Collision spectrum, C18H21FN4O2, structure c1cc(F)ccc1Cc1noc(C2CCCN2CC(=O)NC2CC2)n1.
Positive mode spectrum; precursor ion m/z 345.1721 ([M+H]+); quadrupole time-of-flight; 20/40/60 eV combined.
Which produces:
tall, > 30 %: 167.1186	82.0652 [C5H8N+]. medium, 5–30 %: 84.0809 [C5H10N+]. short, ≤ 5 %: 170.0381	142.0437	110.0971	70.0654 [C4H8N+].
